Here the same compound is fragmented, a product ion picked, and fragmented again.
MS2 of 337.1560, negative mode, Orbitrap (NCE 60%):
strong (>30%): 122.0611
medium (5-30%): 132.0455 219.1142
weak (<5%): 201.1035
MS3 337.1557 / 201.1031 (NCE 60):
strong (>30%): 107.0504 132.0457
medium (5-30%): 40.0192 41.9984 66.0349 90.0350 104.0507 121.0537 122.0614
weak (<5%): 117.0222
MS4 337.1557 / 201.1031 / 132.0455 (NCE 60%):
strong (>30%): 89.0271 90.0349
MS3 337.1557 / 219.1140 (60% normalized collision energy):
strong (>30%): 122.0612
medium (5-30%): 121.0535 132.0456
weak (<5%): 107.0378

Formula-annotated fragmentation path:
C20H21N2O3-, minus C8H8O2 gives C12H13N2O-, minus C4H7N gives C8H6NO-
C20H21N2O3-, minus C8H6O gives C12H15N2O2-
{"adduct": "[M-H]-", "formula": "C20H22N2O3", "smiles": "Cc1ccc(NC(=O)C2CCCN2C(=O)Cc2ccccc2)c(O)c1"}
